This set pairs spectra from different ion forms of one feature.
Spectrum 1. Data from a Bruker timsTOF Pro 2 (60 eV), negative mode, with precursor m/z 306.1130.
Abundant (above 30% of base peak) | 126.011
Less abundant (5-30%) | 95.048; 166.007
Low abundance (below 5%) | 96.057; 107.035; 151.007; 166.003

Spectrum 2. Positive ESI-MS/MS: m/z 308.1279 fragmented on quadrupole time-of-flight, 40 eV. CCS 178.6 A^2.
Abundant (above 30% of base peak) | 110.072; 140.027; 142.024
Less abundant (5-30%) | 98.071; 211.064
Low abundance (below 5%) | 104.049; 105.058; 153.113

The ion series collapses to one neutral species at 307.1203 from 306.1130 as [M-H]-; 307.1206 from 308.1279 as [M+H]+.
{"formula": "C14H18ClN5O", "fragments": "from the [M-H]- precursor, 166.007 C8H5ClNO-, 126.011 C6H5ClN-", "smiles": "Cc1nnc(CN(C)CC(=O)Nc2ccc(Cl)cc2)n1C"}
